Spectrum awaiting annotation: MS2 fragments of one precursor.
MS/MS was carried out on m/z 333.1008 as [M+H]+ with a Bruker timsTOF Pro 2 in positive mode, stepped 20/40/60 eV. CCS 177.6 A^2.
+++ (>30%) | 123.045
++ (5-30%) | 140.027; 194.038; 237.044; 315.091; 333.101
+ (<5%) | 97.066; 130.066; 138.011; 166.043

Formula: C17H17ClN2O3
Groups: amide, lactam, benzene ring, furan, aryl chloride
Smiles: Cc1cc(C)c(C(=O)NC2CCN(c3ccccc3Cl)C2=O)o1
